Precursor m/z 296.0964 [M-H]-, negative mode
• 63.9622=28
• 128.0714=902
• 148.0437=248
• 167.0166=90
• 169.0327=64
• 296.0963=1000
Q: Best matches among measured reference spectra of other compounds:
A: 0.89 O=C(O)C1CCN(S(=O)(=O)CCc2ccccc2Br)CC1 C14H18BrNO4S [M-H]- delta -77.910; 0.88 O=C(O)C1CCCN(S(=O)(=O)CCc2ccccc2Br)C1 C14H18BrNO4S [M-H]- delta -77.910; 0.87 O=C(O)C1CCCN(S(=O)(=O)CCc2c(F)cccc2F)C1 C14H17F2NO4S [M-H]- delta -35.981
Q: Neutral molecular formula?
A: C14H19NO4S
Q: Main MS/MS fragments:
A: 169.0327 C8H9O2S-, 167.0166 C8H7O2S-, 148.0437 C5H10NO2S-, 128.0714 C6H10NO2-
Q: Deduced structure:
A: O=C(O)C1CCN(S(=O)(=O)CCc2ccccc2)CC1
Q: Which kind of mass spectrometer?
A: Bruker timsTOF Pro 2
Q: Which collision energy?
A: 20/40/60 eV combined
Q: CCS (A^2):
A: 179.5
